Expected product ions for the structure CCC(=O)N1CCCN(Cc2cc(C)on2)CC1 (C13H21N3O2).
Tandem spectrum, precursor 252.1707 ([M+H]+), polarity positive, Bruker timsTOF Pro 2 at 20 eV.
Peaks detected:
- 196.145 | 100
- 252.172 | 83
- 169.134 | 69
- 126.092 | 51
- 114.092 | 51
- 209.129 | 44
- 113.108 | 14
- 139.087 | 13
- 153.103 | 10
- 140.108 | 8
- 125.072 | 7
- 151.087 | 3
- 194.129 | 2
